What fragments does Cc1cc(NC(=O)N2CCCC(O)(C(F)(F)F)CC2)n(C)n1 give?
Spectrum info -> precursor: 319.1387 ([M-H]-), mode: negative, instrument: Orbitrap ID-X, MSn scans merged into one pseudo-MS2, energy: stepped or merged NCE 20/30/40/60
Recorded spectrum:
1) m=41.998;h=0.617
2) m=57.034;h=0.148
3) m=68.996;h=0.489
4) m=95.049;h=0.487
5) m=110.072;h=1.000
6) m=112.077;h=0.181
7) m=182.079;h=0.090
8) m=319.138;h=0.146
